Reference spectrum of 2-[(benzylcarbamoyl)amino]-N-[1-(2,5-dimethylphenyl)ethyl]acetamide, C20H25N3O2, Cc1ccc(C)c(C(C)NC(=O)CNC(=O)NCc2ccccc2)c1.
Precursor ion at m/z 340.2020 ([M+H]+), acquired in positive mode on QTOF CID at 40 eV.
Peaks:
TALL [>30%]: [133.102]
MEDIUM [5-30%]: [105.071, 131.086]
SHORT [<5%]: [75.057, 91.055, 118.079]
Collision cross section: 262.5
